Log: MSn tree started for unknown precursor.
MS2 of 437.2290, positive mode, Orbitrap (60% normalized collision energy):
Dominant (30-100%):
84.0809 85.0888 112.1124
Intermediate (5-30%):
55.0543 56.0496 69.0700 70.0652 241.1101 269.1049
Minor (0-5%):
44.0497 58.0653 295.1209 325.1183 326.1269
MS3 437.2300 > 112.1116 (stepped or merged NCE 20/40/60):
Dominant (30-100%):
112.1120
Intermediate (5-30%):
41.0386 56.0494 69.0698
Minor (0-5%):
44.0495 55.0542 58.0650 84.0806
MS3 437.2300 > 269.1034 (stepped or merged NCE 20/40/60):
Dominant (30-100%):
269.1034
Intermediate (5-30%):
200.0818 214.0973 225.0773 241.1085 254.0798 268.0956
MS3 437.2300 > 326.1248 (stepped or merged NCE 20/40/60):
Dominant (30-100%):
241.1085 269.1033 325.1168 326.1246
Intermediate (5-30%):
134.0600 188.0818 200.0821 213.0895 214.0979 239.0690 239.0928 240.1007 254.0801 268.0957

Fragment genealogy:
C23H29N6O3+ -(C16H15N5O3)-> C7H14N+
C23H29N6O3+ -(C7H13N)-> C16H16N5O3+
- PRECURSOR_TYPE: [M+H]+
- From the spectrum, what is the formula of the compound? C23H28N6O3
- Top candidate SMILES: c12c(=O)n(C)c(=O)n(C)c1nc1n(-c3ccc(OCCN4CCCCC4)cc3)c(C)cn21
